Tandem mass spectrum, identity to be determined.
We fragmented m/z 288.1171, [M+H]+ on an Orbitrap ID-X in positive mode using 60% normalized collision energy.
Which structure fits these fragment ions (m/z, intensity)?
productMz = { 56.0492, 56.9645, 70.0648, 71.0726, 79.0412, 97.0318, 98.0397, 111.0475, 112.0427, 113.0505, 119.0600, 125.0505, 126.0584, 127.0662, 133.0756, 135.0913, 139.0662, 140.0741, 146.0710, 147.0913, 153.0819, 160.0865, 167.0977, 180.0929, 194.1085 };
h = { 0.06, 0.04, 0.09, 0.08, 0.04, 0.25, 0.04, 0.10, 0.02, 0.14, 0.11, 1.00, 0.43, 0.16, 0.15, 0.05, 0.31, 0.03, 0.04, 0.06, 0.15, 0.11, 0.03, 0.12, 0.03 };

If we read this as [M+H]+, the neutral should be 288.1171 - 1.0073 = 287.1098 Da.
formula_candidates=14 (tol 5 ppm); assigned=C12H18FN3O2S; error=-1.9 ppm; rdbe=5
Fragments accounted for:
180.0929 C9H11FN3+, loss of C3H8O2S
153.0819 C8H10FN2+, loss of C4H9NO2S
139.0662 C7H8FN2+, loss of C5H11NO2S
133.0756 C8H9N2+, loss of C4H10FNO2S
127.0662 C6H8FN2+, loss of C6H11NO2S
125.0505 C6H6FN2+, loss of C6H13NO2S
113.0505 C5H6FN2+, loss of C7H13NO2S
Formula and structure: C12H18FN3O2S; CCS(=O)(=O)N1CCN(c2ccncc2F)C(C)C1
Configuration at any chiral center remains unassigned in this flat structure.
